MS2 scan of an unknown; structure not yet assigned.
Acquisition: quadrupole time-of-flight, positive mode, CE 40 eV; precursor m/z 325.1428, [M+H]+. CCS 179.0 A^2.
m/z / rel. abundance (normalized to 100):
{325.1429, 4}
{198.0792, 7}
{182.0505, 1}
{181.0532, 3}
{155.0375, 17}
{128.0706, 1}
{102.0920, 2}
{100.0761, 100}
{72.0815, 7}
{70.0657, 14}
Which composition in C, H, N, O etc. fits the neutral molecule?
C15H21ClN4O2
Compound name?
2-[4-(4-chloropyridin-2-yl)piperazine-1-carbonyl]-4-methylmorpholine
Connectivity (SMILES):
CN1CCOC(C(=O)N2CCN(c3cc(Cl)ccn3)CC2)C1
